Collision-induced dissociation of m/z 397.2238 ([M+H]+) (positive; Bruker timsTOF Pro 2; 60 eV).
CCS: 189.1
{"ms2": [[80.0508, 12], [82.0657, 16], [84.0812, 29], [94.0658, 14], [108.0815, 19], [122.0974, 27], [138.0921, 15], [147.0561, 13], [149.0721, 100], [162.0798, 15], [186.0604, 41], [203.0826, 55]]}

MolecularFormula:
C22H28N4O3
Inferred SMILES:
COc1ccc(-c2noc(CCCC(=O)N3CCC(N4CC=CC4)CC3)n2)cc1
